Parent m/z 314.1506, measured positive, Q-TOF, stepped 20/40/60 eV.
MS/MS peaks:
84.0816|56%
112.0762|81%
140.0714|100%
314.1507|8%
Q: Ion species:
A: [M+H]+
Q: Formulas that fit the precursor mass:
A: C10H25ClN5O2P (-0.4 ppm), C12H22F3N3OS (-0.8 ppm), C17H19N3O3 (+2.2 ppm), C11H20N7O2P (+5.5 ppm), C12H28ClN3S2 (+6.4 ppm); 35 CHNOPSFCl formulas within 10 ppm
Q: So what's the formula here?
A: C17H19N3O3
Q: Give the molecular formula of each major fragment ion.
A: 140.0714 C7H10NO2+, 112.0762 C6H10NO+, 84.0816 C5H10N+
Q: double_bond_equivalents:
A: 10
Q: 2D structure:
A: O=C(CN1CCCCC1=O)NCc1cc(=O)[nH]c2ccccc12
